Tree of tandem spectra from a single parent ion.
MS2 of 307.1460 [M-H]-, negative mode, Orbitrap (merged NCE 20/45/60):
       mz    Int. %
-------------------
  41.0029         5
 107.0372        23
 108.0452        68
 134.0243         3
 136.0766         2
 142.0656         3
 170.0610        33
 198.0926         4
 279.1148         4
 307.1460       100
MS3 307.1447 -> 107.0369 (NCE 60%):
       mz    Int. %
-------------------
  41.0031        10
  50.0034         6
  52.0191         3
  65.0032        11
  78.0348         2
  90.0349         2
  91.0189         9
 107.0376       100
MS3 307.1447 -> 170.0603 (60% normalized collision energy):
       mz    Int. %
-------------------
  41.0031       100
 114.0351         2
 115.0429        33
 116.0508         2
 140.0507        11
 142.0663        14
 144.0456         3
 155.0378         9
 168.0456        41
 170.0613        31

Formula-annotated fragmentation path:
C19H19N2O2- -(C13H14NO)-> C6H5NO-
C19H19N2O2- -(C8H11NO)-> C11H8NO-
- Which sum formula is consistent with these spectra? C19H20N2O2
- Common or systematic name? N-(2-ETHOXYPHENYL)-3-(1H-INDOL-4-YL)PROPANAMIDE
- Which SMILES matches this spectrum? CCOc1ccccc1NC(=O)CCc1cccc2[nH]ccc12
